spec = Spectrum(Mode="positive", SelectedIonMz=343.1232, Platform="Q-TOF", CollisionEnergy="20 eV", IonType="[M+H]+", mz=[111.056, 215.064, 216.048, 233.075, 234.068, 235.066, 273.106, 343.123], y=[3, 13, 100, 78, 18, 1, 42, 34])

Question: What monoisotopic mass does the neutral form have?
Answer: 342.1150
Question: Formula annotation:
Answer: C17H18N4O2S
Question: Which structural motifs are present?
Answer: amide, benzene ring, thiazole
Question: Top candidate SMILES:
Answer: CC(C)(NC(=O)c1csc(Cc2ccc(C)cc2)n1)c1ncon1
Question: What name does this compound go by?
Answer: 2-[(4-methylphenyl)methyl]-N-[2-(1,2,4-oxadiazol-3-yl)propan-2-yl]-1,3-thiazole-4-carboxamide
